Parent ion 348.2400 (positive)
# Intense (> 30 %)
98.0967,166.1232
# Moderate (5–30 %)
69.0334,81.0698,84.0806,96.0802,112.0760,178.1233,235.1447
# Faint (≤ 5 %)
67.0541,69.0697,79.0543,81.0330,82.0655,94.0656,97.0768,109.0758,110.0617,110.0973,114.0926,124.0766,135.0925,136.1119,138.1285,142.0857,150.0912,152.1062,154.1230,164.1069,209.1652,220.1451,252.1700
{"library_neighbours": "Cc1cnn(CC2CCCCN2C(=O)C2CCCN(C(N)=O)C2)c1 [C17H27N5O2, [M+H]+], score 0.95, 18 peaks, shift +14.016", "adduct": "[M+H]+", "candidate_formulas": "C15H30FN5O3 (-1.6 ppm), C18H29N5O2 (+1.7 ppm), C16H34N3O3P (-3.0 ppm), C13H30ClN9 (+4.2 ppm), C15H30F5N3 (-9.4 ppm); 14 CHNOPSFCl formulas within 10 ppm", "formula": "C18H29N5O2", "fragments": "235.1447 C13H19N2O2+, 178.1233 C11H16NO+, 166.1232 C10H16NO+, 98.0967 C6H12N+, 81.0698 C6H9+", "smiles": "c1c(C)nn(CC2CCCCN2C(=O)C2CCCN(C(N)=O)C2)c1C", "name": "3-{2-[(3,5-dimethyl-1H-pyrazol-1-yl)methyl]piperidine-1-carbonyl}piperidine-1-carboxamide", "instrument": "Bruker timsTOF Pro 2", "collision_energy": "60 eV", "ccs": "177.2"}
